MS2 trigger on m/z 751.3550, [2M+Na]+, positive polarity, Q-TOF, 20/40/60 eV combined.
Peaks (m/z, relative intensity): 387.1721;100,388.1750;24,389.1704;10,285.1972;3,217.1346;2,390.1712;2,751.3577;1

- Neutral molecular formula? C19H28N2O3S
- Ion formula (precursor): C38H56N4NaO6S2+
- SMILES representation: Cc1ccc(C)c(N2CCN(C(=O)CC3(CS(C)(=O)=O)CC3)CC2)c1
